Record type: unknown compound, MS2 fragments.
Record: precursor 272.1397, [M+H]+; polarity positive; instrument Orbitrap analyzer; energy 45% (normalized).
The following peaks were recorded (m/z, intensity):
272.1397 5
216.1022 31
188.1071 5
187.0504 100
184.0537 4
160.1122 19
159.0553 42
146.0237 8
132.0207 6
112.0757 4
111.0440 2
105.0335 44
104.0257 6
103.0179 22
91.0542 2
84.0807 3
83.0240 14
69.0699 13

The [M+H]+ assignment implies a neutral mass of 272.1397 - 1.0073 = 271.1324 Da.
Exam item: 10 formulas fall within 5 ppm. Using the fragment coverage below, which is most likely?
C7H19ClFN7O +0.2 ppm, 54%
C8H17N9S -1.3 ppm, 15%
C15H17N3O2 +1.3 ppm, 99%
C12H18FN3O3 -2.9 ppm, 35%
C13H22NO3P -4.8 ppm, 28%
The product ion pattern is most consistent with C15H17N3O2 (mass error +1.3 ppm, RDBE 9).
Subformula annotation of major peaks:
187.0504 C10H7N2O2+, loss of piperidine (C5H11N)
160.1122 C11H14N+, loss of C4H4N2O2
159.0553 C9H7N2O+, loss of C6H11NO
105.0335 C7H5O+, loss of C8H13N3O; benzoyl
103.0179 C7H3O+, loss of C8H15N3O
83.0240 C3H3N2O+, loss of C12H15NO
69.0699 C5H9+, loss of C10H9N3O2
Fragments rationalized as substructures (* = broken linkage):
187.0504 *C(=O)c1ccc(-c2nc(C)no2)cc1
159.0553 *c1ccc(-c2nc(C)no2)cc1
105.0335 *C(=O)c1ccc(*)cc1
103.0179 *C(=O)c1ccc(*)cc1
Best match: Cc1noc(-c2ccc(C(=O)N3CCCCC3)cc2)n1 [C15H17N3O2]
